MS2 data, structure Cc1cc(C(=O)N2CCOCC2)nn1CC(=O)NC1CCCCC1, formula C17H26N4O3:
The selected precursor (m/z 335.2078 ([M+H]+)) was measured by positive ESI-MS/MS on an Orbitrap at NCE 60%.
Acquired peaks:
mz,intensity
86.0595,315
98.0595,387
100.0751,636
123.0547,999
128.0701,233
236.1024,551
